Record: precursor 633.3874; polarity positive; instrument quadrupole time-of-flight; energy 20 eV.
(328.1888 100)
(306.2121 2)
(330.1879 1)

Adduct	[2M+Na]+
Formula	C18H27NO3
Fragments	328.1888 C18H27NNaO3+
